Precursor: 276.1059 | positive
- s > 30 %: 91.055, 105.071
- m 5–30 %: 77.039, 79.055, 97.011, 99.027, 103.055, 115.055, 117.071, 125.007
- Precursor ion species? [M+H]+
- Which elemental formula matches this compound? C15H17NO2S
- List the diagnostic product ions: 91.055 = benzyl/tropylium, 77.039 = phenyl
- 2D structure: Cc1cscc1C(=O)NC(CCO)c1ccccc1
- Identity: N-(3-hydroxy-1-phenylpropyl)-4-methylthiophene-3-carboxamide
- Which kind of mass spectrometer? Bruker timsTOF Pro 2
- Collision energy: 60 eV
- CCS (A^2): 161.4
